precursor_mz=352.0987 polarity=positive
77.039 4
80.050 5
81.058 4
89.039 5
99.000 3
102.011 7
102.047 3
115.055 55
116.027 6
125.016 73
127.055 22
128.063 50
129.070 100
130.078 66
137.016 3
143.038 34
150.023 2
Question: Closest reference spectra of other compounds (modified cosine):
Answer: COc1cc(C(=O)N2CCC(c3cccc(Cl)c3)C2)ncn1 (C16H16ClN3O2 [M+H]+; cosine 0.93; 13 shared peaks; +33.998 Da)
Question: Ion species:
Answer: [M+H]+
Question: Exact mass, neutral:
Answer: 351.0905
Question: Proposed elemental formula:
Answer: C17H19Cl2N3O
Question: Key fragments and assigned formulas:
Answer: 130.078 C10H10+; 129.070 C10H9+; 125.016 C7H6Cl+
Question: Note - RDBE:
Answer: 9
Question: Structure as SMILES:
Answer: n1(CC(=O)NC2CC(c3ccc(Cl)cc3)C2)nc(C)c(Cl)c1C
Question: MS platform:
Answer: Bruker timsTOF Pro 2
Question: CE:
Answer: 60 eV
Question: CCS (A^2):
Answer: 194.2
